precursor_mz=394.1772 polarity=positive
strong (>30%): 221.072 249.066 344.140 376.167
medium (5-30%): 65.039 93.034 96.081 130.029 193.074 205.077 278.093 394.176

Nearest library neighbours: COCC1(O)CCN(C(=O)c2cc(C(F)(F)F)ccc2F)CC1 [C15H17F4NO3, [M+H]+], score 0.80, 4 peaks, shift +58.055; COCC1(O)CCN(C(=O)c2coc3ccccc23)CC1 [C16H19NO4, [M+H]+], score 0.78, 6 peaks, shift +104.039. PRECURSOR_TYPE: [M+H]+. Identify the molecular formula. C22H23N3O4. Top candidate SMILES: c1ccccc1-n1nc(C(=O)N2CCC(O)(COC)CC2)c2ccccc2c1=O. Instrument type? Bruker timsTOF Pro 2. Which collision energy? 20/40/60 eV combined. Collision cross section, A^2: 196.3.
